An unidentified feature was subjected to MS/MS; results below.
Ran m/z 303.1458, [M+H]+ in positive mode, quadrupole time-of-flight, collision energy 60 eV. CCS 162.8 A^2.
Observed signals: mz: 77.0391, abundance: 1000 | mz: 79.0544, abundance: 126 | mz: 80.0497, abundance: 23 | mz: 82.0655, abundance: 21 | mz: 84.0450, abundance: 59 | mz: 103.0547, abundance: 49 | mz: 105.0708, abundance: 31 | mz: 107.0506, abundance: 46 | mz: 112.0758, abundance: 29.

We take [M+H]+, so the intact neutral weighs 303.1458 - 1.0073 = 302.1385 Da.
33 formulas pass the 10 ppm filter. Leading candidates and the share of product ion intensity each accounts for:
C12H19FN4O4 -1.7 ppm, 100%
C15H18N4O3 +2.1 ppm, 100%
C13H20F2N4S +2.8 ppm, 100%
Result: C15H18N4O3 (+2.1 ppm, RDBE 9). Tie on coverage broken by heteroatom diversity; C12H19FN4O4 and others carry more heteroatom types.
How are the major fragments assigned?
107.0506 C7H7O+, loss of C8H12N4O2
84.0450 C4H6NO+, loss of C11H13N3O2
79.0544 C6H7+, loss of C9H12N4O3
77.0391 C6H5+, loss of C9H14N4O3; phenyl
Give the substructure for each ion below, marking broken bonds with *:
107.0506 *COc1ccccc1
84.0450 *C1CN(*)CCO1
79.0544 *c1ccccc1
77.0391 *c1ccccc1
Correct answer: O=C(COc1ccccc1)N1CCOC(Cn2ccnn2)C1 with formula C15H18N4O3
